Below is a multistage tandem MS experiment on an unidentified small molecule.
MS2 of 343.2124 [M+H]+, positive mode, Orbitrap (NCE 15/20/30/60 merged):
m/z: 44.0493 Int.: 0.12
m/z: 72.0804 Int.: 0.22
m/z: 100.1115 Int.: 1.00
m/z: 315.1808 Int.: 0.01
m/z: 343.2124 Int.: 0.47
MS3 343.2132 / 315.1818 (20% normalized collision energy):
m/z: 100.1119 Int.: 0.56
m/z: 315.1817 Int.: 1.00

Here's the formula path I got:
C19H27N4O2+, minus C2H4 gives C17H23N4O2+
Formula: C19H26N4O2
Smiles: CCOC(=O)c1c(C)nc2n(CCN(CC)CC)c3ccccc3n12
